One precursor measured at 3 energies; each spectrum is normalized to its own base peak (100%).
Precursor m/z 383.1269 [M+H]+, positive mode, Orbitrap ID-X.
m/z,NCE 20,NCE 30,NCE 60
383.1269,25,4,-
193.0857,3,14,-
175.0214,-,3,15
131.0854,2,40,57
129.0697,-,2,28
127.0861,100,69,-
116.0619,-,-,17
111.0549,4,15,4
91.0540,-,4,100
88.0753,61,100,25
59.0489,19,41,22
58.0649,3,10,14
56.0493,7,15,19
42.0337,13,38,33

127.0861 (C6H11N2O+) dominates at low energy and 91.0540 (C7H7+) at high energy.
Formula	C17H22N2O6S
Smiles	COCCN1CN(S(=O)(=O)c2cc(C(=O)O)cc3c2CCCC3)CC1=O
